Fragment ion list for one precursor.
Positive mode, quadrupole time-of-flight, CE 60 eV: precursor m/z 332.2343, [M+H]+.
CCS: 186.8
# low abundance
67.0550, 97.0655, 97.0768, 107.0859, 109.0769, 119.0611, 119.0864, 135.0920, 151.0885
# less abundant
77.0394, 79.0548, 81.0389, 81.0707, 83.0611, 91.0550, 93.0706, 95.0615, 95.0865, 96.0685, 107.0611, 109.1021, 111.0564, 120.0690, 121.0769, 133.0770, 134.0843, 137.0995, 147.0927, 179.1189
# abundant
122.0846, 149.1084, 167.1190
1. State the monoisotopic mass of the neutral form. 331.2260
2. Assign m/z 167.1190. C9H15N2O+
3. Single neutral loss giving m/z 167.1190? C10H15NO
4. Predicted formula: C19H29N3O2
5. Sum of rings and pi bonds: 7
6. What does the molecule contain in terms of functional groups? amide, imidazole
7. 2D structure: CC1CCC(=CC(=O)NCC2CCCOC2c2nccn2C)CC1
